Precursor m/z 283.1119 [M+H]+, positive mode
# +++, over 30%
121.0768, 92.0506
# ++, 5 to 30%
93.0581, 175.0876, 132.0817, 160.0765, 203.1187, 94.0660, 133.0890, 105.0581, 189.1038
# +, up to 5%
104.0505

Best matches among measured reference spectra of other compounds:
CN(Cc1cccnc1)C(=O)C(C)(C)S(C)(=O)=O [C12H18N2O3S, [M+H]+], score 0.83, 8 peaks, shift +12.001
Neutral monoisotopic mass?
282.1038
Predicted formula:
C13H18N2O3S
Which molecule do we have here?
1-methanesulfonyl-N-methyl-N-[(pyridin-3-yl)methyl]cyclobutane-1-carboxamide
Best-matching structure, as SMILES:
CN(Cc1cccnc1)C(=O)C1(S(C)(=O)=O)CCC1
Instrument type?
Bruker timsTOF Pro 2
Collision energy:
40 eV
CCS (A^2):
160.9
